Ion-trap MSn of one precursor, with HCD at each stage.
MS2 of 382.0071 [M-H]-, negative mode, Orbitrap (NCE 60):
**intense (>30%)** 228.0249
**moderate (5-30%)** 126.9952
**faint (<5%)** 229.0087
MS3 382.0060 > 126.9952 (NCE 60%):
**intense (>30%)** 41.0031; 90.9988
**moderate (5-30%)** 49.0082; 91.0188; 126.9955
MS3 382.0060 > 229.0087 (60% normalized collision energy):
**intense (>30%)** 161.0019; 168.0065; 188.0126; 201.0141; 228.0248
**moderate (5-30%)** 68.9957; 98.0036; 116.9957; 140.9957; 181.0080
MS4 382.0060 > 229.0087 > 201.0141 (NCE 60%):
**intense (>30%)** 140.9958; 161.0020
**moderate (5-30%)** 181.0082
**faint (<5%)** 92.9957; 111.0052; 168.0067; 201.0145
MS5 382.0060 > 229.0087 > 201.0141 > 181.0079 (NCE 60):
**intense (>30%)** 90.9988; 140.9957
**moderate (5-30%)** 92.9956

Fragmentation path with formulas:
C15H7ClF6NO2- -(C9H3F6NO)-> C6H4ClO-
Elemental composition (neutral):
C15H8ClF6NO2
SMILES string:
O=C(Nc1cc(C(F)(F)F)cc(C(F)(F)F)c1)c1cc(Cl)ccc1O
